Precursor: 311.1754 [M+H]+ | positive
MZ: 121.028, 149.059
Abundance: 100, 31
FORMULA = C19H22N2O2
PRECURSOR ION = C19H23N2O2+
FRAGMENTS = 149.059 C9H9O2+; 121.028 C7H5O2+
SMILES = CCOc1ccc(C(=O)Nc2ccccc2N2CCCC2)cc1
INSTRUMENT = Orbitrap ID-X
COLLISION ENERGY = 60% (normalized)
